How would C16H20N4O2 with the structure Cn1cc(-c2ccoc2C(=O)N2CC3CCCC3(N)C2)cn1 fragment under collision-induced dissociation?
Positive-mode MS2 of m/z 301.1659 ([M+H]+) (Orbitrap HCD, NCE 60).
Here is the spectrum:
MAJOR: 119.060 [C7H7N2+] 134.023 [C7H4NO2+] 175.050 [C9H7N2O2+]. MODERATE: 147.055 [C8H7N2O+] 160.026 [C8H4N2O2+]. MINOR: 42.034 [C2H4N+] 65.038 [C5H5+] 78.033 [C5H4N+] 91.054 [C7H7+] 92.049 [C6H6N+] 93.070 [C7H9+] 106.028 [C6H4NO+] 110.096 [C7H12N+] 111.055 [C5H7N2O+] 123.091 [C7H11N2+] 148.039.
